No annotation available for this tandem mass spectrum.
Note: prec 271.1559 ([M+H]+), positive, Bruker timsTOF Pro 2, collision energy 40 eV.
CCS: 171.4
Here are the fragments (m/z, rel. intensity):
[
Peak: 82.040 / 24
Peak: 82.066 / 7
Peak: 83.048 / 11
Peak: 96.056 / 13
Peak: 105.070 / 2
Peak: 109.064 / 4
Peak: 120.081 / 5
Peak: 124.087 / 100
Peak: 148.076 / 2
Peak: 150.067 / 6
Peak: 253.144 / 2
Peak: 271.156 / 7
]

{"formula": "C15H18N4O", "groups": "amide, benzene ring", "smiles": "Cc1ccc(NC(=O)c2nnc3n2CCCC3)cc1C"}
